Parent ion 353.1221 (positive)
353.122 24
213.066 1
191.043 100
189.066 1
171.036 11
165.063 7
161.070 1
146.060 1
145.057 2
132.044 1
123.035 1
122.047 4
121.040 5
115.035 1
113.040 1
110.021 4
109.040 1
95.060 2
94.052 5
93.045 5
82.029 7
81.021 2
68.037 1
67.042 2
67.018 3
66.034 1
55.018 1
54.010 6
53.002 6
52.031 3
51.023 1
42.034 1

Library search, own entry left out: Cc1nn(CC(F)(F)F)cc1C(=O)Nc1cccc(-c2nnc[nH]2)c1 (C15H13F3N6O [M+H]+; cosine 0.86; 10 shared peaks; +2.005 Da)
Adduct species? [M+H]+
Possible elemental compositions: C16H15F3N4O2 (+0.3 ppm), C9H23F2N4O4PS (+0.7 ppm), C14H12N10O2 (+1.0 ppm), C15H26Cl2N2OS (+1.5 ppm); 50 CHNOPSFCl formulas within 5 ppm
Assigned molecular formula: C16H15F3N4O2
Annotate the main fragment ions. 191.043 C7H6F3N2O+, 171.036 C7H5F2N2O+, 165.063 C6H8F3N2+
Neutral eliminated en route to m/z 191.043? C9H10N2O
Structure, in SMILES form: N1CCc2ccc(NC(=O)c3cn(CC(F)(F)F)nc3C)cc2C1=O
Instrument: Orbitrap ID-X, MSn scans merged into one pseudo-MS2
Which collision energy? stepped or merged NCE 20/40/45/60
